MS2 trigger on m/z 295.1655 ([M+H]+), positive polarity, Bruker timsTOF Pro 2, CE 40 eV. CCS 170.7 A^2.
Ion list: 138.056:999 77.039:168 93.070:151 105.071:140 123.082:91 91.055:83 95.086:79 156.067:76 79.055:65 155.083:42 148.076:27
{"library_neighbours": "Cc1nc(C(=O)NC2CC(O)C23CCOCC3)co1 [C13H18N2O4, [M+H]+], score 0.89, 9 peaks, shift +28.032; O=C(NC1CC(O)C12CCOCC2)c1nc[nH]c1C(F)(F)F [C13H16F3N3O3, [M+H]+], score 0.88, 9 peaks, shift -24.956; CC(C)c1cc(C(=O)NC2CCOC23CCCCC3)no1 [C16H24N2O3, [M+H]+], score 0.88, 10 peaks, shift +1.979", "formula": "C15H22N2O4", "rdbe": "6", "groups": "amide, alcohol", "smiles": "CCCc1cc(C(=O)NC2CC(O)C23CCOCC3)no1"}
